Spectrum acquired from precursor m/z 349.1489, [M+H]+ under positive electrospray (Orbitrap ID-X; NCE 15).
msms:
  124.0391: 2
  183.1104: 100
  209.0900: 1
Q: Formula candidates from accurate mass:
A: C15H24O9 (-1.2 ppm), C14H19F3N4O3 (+2.0 ppm), C20H20N4S (+2.2 ppm), C14H27F3O2S2 (+3.4 ppm), C14H22F2N4O2S (-4.4 ppm); 34 CHNOPSFCl formulas within 5 ppm
Q: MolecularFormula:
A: C14H19F3N4O3
Q: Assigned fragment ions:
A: 183.1104 C7H14F3N2+
Q: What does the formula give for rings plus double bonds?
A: 6
Q: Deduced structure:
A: CC1CN(C(=O)NCc2ccc(C(N)=O)o2)CCN1CC(F)(F)F
